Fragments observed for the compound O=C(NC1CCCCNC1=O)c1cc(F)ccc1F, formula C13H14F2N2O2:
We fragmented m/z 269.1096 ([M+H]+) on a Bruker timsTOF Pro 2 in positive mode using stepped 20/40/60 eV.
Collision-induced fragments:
[84.0816, 100] [C5H10N+]  [112.0760, 11] [C6H10NO+]
[113.0202, 37] [C6H3F2+]  [140.0309, 5] [C7H4F2N+]
[141.0165, 69] [C7H3F2O+]  [251.0997, 40] [C13H13F2N2O+]
[269.1104, 31] [C13H15F2N2O2+]
